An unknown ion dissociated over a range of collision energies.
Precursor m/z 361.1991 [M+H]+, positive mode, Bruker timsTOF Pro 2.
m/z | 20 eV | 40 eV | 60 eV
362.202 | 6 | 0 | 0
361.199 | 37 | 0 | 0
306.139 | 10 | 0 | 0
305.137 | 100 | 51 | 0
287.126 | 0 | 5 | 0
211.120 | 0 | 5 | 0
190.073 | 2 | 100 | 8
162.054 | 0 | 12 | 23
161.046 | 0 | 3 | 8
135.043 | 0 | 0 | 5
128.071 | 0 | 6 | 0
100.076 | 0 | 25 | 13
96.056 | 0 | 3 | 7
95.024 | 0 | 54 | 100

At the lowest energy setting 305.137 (C13H17N6O3+) is the base peak; at the highest, 95.024 (C4H3N2O+) is.
fragments	305.137 C13H17N6O3+, 190.073 C8H8N5O+, 100.076 C5H10NO+, 95.024 C4H3N2O+
formula	C17H24N6O3
smiles	CC(C)(C)n1cc(C(=O)Nc2cnn(CC(=O)N3CCOCC3)c2)cn1
